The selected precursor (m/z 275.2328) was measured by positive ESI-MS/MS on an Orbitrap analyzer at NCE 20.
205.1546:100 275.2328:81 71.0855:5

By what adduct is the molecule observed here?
[M+H]+
Formula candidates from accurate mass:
C14H30N2O3 (-0.4 ppm)
Formula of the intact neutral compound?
C14H30N2O3
Calculated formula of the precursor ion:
C14H31N2O3+
Can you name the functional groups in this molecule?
alcohol; tertiary amine; piperazine
Canonical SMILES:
CCC(C)(C)OCC(O)CN1CCN(CCO)CC1
